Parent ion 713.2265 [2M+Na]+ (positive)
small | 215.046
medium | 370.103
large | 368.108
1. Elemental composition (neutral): C14H23N3O3S2
2. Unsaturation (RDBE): 5
3. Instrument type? Bruker timsTOF Pro 2
4. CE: 40 eV
5. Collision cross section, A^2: 253.2
